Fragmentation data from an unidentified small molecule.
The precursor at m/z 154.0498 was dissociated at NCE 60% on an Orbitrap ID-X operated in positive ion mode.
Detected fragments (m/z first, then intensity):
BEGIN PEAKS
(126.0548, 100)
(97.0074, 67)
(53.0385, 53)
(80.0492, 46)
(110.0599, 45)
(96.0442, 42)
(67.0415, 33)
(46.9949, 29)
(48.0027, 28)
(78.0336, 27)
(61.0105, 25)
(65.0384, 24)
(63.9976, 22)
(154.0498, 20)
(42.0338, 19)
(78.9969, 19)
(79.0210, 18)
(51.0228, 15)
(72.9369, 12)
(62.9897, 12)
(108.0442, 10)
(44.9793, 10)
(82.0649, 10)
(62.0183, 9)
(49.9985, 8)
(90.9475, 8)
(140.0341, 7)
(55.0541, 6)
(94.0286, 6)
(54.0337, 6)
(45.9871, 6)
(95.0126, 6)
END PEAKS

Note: [M+H]+ assumed; M = 154.0498 - 1.0073 = 153.0425 Da.
Against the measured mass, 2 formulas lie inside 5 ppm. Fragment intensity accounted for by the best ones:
C7H7NO3 -0.5 ppm, 63%
C5H9F2NS +1.0 ppm, 33%
C7H7NO3 accounts for m/z 126.0548 as C6H8NO2+, something the runner-up C5H9F2NS cannot do.
The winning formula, C7H7NO3, shows a -0.5 ppm deviation and RDBE 5.
Assigned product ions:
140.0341 C6H6NO3+, loss of CH2
126.0548 C6H8NO2+, loss of carbon monoxide (CO)
110.0599 C6H8NO+, loss of carbon dioxide (CO2)
108.0442 C6H6NO+, loss of formic acid (or H2O + CO) (CH2O2)
96.0442 C5H6NO+, loss of C2H2O2
82.0649 C5H8N+, loss of C2O3
80.0492 C5H6N+, loss of C2H2O3
78.0336 C5H4N+, loss of C2H4O3
67.0415 C4H5N+, loss of C3H3O3
Fragment-to-structure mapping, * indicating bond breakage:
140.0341 *n1cc(C(=O)O)ccc1=O
110.0599 *c1ccc(=O)n(C)c1
108.0442 *c1ccc(=O)n(C)c1
96.0442 *c1ccc(=O)n(*)c1
Which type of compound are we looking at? Pyridines and derivatives / Pyridinecarboxylic acids and derivatives
Pretty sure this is Cn1cc(C(=O)O)ccc1=O - formula checks out as C7H7NO3.
